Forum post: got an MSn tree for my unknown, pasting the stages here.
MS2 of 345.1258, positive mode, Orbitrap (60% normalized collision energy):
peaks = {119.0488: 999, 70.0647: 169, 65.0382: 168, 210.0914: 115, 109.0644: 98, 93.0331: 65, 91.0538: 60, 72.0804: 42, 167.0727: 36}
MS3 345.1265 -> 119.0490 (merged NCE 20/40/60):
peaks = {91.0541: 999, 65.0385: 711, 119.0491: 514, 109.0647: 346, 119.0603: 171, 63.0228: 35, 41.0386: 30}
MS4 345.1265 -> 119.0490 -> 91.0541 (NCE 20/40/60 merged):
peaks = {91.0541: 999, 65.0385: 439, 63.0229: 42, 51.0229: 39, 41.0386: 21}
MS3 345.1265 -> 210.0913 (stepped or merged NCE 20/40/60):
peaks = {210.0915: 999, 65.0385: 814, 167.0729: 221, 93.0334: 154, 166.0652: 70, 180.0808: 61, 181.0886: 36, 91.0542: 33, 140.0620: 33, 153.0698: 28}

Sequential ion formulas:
C18H21N2O3S+ -(C10H14N2O2S)-> C8H7O+ -(CO)-> C7H7+
C18H21N2O3S+ -(C4H9NO2S)-> C14H12NO+
ADDUCT: [M+H]+
FORMULA: C18H20N2O3S
SMILES: C1CCN(S(=O)(=O)c2ccc(NC(=O)c3cccc(C)c3)cc2)C1
